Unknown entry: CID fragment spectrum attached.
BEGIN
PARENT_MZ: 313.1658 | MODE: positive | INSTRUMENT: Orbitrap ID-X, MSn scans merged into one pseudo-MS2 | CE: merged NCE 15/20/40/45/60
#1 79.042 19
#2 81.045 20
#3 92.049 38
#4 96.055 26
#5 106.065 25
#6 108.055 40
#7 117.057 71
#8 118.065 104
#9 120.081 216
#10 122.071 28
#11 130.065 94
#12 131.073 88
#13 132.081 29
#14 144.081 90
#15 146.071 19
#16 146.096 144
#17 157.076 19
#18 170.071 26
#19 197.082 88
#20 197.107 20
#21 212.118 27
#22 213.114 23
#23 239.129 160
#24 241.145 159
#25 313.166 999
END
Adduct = [M+H]+
Formula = C17H20N4O2
Groups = ester, pyridine, piperidine, pyrimidine
Smiles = CCOC(=O)c1nccc(N2CCCC(c3ccncc3)C2)n1
